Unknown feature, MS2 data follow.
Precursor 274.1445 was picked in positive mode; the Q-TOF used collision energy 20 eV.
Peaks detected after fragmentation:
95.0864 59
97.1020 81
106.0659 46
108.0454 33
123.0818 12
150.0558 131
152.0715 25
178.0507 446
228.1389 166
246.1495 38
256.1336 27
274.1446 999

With [M+H]+ as the ion type, we get M = 274.1445 - 1.0073 = 273.1372.
14 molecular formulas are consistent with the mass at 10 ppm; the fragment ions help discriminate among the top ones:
C16H19NO3 +2.7 ppm, 100%
C10H20N5O2P +6.5 ppm, 100%
C9H16FN7O2 +8.3 ppm, 100%
Fragment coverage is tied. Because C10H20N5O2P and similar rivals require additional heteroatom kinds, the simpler C16H19NO3 is chosen (+2.7 ppm; RDBE 8).
How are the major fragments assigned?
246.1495 C15H20NO2+, loss of carbon monoxide (CO)
228.1389 C15H18NO+, loss of formic acid (or H2O + CO) (CH2O2)
178.0507 C9H8NO3+, loss of C7H12
150.0558 C8H8NO2+, loss of C8H12O
108.0454 C6H6NO+, loss of C10H14O2
106.0659 C7H8N+, loss of C9H12O3
97.1020 C7H13+, loss of C9H7NO3
95.0864 C7H11+, loss of C9H9NO3
Confirmed: O=C(O)Cc1ccc(NC(=O)C2CCC=CCC2)cc1 (C16H19NO3).
